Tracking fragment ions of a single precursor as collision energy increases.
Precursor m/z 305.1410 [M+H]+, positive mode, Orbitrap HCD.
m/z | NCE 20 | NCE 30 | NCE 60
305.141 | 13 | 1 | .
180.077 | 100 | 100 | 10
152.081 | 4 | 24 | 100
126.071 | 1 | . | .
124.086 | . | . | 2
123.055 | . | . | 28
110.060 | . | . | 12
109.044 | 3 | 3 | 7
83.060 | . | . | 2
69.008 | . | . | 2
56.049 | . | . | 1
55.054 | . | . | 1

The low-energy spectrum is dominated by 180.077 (C8H10N3O2+), the high-energy spectrum by 152.081 (C7H10N3O+).
1. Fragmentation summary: 180.077 C8H10N3O2+; 152.081 C7H10N3O+; 123.055 C6H7N2O+
2. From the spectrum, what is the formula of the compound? C15H17FN4O2
3. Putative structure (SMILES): Cc1nc(N)n(CC(=O)NCc2ccc(F)cc2)c(=O)c1C
